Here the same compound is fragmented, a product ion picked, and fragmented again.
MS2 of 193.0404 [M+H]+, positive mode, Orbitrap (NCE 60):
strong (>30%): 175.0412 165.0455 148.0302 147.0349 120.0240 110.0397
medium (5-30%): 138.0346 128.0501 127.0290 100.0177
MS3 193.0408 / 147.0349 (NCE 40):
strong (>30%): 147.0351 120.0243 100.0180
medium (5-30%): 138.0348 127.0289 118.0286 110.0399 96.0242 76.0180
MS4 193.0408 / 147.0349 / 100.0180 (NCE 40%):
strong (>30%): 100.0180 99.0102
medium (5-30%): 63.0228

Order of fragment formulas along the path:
C9H6FN2O2+, minus CH2O2 gives C8H4FN2+, minus CH2FN gives C7H2N+
FORMULA: C9H5FN2O2
SMILES: O=C(O)c1cc(F)cc2nccnc12
